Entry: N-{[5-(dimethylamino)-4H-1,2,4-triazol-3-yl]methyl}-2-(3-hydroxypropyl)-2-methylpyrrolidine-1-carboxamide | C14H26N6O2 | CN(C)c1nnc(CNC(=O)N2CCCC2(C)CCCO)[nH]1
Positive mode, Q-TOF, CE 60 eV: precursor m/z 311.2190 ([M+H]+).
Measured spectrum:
LARGE (above 30% of base peak)	71.060 / 84.081 / 125.083
MEDIUM (5-30%)	67.054 / 79.054 / 81.070 / 85.065 / 110.097
